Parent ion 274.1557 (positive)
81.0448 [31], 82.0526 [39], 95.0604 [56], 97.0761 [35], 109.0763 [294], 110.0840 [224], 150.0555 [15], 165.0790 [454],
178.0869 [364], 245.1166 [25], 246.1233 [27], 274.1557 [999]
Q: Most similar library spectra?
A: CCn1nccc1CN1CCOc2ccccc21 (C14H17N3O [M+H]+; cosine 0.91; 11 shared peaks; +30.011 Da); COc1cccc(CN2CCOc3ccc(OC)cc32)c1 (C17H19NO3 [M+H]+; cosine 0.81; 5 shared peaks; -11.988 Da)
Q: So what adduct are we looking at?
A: [M+H]+
Q: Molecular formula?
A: C15H19N3O2
Q: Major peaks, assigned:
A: 178.0869 C10H12NO2+; 165.0790 C9H11NO2+; 110.0840 C6H10N2+; 109.0763 C6H9N2+; 97.0761 C5H9N2+; 95.0604 C5H7N2+; 82.0526 C4H6N2+; 81.0448 C4H5N2+
Q: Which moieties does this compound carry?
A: methoxy; aniline nitrogen; benzene ring; pyrazole
Q: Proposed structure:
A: CCn1nccc1CN1CCOc2ccc(OC)cc21
Q: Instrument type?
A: Bruker timsTOF Pro 2
Q: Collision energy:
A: 20 eV
Q: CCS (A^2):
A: 164.5
